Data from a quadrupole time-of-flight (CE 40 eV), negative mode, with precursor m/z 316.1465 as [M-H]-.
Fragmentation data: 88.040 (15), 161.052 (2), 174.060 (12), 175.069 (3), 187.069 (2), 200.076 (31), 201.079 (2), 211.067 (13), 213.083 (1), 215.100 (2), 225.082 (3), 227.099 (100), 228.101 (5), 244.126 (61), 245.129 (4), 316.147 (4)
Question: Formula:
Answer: C17H20FN3O2
Question: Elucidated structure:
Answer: C1CCCC(c2nc(-c3cccc(F)c3)c[nH]2)N1C(=O)COC
